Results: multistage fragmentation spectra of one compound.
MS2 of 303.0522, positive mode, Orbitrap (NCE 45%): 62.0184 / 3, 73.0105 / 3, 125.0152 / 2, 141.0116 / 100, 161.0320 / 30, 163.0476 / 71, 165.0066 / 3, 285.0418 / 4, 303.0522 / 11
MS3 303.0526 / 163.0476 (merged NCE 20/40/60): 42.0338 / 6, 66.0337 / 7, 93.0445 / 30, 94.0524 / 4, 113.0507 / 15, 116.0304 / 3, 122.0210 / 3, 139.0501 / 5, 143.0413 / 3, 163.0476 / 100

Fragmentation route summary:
C11H10F3N4OS+, minus C5H4N2OS gives C6H6F3N2+
Which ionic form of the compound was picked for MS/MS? [M+H]+
Empirical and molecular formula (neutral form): C11H9F3N4OS
Identify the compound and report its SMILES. Cc1nc(C(=O)Nc2ncc(C)s2)cc(C(F)(F)F)n1
